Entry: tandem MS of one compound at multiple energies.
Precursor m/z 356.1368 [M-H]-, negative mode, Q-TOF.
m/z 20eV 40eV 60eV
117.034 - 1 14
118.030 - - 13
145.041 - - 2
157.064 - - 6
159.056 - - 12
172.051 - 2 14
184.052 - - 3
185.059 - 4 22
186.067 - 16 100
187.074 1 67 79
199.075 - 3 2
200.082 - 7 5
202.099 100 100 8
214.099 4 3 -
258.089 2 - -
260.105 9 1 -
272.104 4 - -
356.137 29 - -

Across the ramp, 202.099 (C11H12N3O-) is the base peak at the low end and 186.067 (C10H8N3O-) at the high end.
{"fragments": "202.099 C11H12N3O-; 186.067 C10H8N3O-", "formula": "C17H19N5O4", "smiles": "COc1cccc(-c2cc(NC(=O)COCc3nc(C)no3)n(C)n2)c1", "name": "N-[3-(3-methoxyphenyl)-1-methyl-1H-pyrazol-5-yl]-2-[(3-methyl-1,2,4-oxadiazol-5-yl)methoxy]acetamide"}
